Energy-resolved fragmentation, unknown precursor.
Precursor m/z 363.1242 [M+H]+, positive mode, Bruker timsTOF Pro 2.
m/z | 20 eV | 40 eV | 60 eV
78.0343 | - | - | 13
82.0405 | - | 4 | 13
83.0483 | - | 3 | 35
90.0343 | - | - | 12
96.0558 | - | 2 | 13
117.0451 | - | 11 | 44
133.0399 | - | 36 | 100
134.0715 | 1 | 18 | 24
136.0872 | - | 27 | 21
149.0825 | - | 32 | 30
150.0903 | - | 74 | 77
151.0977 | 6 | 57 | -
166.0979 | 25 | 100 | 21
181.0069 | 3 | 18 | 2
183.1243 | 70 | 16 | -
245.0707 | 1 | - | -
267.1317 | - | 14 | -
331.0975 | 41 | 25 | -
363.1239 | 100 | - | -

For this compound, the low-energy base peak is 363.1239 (C15H19N6O3S+) and the high-energy base peak is 133.0399 (C7H5N2O+).
MS2 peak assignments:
331.0975 C14H15N6O2S+, 183.1243 C8H15N4O+, 181.0069 C7H5N2O2S+, 166.0979 C8H12N3O+, 151.0977 C7H11N4+, 149.0825 C7H9N4+, 136.0872 C7H10N3+, 134.0715 C7H8N3+
Give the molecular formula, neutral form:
C15H18N6O3S
Common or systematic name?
N-[2-(methoxymethyl)-5H,6H,7H,8H-[1,2,4]triazolo[1,5-a]pyridin-8-yl]-1H-pyrrolo[2,3-b]pyridine-3-sulfonamide
Molecular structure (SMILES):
COCc1nc2n(n1)CCCC2NS(=O)(=O)c1c[nH]c2ncccc12
